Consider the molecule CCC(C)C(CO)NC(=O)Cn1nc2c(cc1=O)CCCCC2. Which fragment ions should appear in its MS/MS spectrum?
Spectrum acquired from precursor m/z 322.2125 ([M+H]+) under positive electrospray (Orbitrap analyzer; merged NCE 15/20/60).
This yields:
55.054 | 8.6
107.060 | 2.2
148.075 | 2.1
149.107 | 13.0
150.091 | 2.2
177.102 | 85.0
195.113 | 3.4
204.113 | 5.7
205.097 | 32.0
304.202 | 100.0
322.213 | 2.5
